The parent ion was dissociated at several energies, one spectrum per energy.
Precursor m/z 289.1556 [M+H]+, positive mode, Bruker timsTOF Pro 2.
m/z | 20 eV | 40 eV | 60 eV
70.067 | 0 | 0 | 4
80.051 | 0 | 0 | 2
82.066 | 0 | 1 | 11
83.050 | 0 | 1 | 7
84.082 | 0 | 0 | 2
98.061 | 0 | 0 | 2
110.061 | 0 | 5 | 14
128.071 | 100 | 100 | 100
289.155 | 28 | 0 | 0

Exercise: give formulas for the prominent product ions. 128.071 C6H10NO2+, 110.061 C6H8NO+, 82.066 C5H8N+. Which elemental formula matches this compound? C16H20N2O3. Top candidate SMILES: CC1Cc2ccccc2N1C(=O)CN1CCC(C(=O)O)C1.
